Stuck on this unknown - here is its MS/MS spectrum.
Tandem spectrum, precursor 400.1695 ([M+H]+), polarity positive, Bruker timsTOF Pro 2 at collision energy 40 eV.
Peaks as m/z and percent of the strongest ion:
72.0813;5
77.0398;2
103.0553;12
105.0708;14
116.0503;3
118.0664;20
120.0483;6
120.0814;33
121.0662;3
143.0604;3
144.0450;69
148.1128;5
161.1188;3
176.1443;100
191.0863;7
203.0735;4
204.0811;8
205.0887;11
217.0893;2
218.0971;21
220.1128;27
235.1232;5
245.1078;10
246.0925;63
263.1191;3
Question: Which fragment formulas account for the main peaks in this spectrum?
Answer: 246.0925 C17H12NO+; 245.1078 C17H13N2+; 144.0450 C9H6NO+; 120.0814 C8H10N+; 120.0483 C4H10NOS+; 118.0664 C8H8N+; 105.0708 C8H9+; 103.0553 C8H7+
Question: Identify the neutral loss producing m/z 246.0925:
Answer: C4H14N2O2S
Question: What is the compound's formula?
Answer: C21H25N3O3S
Question: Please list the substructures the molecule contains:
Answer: amide, sulfonamide, benzene ring, indole
Question: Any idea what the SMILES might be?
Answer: CCN(CC)S(=O)(=O)c1ccc(C(C)NC(=O)c2cc3ccccc3[nH]2)cc1
